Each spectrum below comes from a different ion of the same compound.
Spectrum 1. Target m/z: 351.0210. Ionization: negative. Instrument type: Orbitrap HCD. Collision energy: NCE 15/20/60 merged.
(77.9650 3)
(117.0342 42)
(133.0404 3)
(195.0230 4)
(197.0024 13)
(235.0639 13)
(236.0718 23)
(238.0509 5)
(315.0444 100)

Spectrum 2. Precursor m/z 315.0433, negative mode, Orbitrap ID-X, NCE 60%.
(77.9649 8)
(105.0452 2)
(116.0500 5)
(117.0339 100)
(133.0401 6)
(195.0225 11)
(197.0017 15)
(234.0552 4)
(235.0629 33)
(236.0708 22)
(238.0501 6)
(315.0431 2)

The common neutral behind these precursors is 316.0516 from 351.0210 as [M+Cl]-, 316.0506 from 315.0433 as [M-H]-.
Q: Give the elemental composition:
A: C15H12N2O4S
Q: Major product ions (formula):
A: from the [M+Cl]- precursor, 315.0444 C15H11N2O4S-; 236.0718 C15H10NO2-; 117.0342 C8H5O-; 77.9650 NO2S-
Q: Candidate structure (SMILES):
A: NS(=O)(=O)c1ccc(Nc2cc(=O)oc3ccccc23)cc1
Q: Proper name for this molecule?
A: 4-[(2-oxochromen-4-yl)amino]benzenesulfonamide
